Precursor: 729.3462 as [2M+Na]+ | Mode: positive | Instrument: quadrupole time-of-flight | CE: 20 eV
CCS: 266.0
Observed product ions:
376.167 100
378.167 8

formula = C17H27N3O3S
rdbe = 6
